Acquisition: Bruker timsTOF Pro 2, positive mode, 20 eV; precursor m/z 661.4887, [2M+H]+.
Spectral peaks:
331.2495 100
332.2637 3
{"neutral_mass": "330.2420", "formula": "C19H30N4O", "fragments": "331.2495 C19H31N4O+"}
